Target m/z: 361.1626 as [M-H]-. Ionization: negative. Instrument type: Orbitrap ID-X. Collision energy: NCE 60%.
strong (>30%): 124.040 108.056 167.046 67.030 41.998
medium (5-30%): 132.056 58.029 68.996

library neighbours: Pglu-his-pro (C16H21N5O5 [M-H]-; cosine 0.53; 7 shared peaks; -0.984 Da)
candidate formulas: C16H30N2O3S2 (+0.3 ppm), C16H22N6O4 (-1.0 ppm), C19H26F4S (+2.0 ppm), C24H23FO2 (+4.6 ppm), C21H27FO2S (-4.7 ppm); 35 CHNOPSFCl formulas within 5 ppm
formula: C16H22N6O4
fragments: 167.046 C7H7N2O3-; 124.040 C6H6NO2-; 108.056 C5H6N3-; 67.030 C3H3N2-; 41.998 CNO-
diagnostic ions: 41.998 = cyanate
rdbe: 9
class: Organic acids and derivatives > Carboxylic acids and derivatives > Amino acids, peptides, and analogues
name: protirelin
smiles: NC(=O)C1CCCN1C(=O)C(Cc1cnc[nH]1)NC(=O)C1CCC(=O)N1
main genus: Homo
